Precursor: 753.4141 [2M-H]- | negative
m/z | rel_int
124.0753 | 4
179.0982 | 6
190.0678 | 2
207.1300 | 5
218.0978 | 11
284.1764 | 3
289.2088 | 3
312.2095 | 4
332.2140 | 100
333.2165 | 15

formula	C20H28FN3O3
fragments	332.2140 C19H27FN3O-; 207.1300 C12H16FN2-; 179.0982 C10H12FN2-
smiles	CCN1CCN(c2ccc(F)cc2C(C)NC(=O)C2(C(=O)O)CCC2)CC1
instrument	Bruker timsTOF Pro 2
collision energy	60 eV
ccs	275.5
